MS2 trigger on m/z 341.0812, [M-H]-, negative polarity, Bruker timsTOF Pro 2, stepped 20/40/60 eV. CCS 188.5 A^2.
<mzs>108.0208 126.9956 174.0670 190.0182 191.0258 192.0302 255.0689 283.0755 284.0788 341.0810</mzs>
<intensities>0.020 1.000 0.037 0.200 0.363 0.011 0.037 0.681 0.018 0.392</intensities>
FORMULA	C17H15ClN4O2
GROUPS	amide, benzene ring, pyridine, pyrazole, aryl chloride
SMILES	n1(Cc2ccncc2)ccc(NC(=O)COc2ccc(Cl)cc2)n1
NAME	2-(4-chlorophenoxy)-N-{1-[(pyridin-4-yl)methyl]-1H-pyrazol-3-yl}acetamide
